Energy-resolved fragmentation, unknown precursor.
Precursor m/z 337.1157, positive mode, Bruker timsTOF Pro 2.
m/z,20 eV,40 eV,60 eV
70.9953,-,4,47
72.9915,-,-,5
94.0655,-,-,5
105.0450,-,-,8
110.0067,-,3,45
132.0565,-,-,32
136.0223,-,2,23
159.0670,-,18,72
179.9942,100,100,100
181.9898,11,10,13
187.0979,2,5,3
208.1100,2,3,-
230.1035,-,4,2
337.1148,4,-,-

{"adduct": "[M+H]+", "fragments": "179.9942 C8H6NS2+, 136.0223 C7H6NS+, 110.0067 C5H4NS+", "formula": "C15H20N4OS2", "smiles": "NC(=O)CN1CCC(NCc2cnc(-c3cccs3)s2)CC1", "name": "2-[4-({[2-(thiophen-2-yl)-1,3-thiazol-5-yl]methyl}amino)piperidin-1-yl]acetamide"}
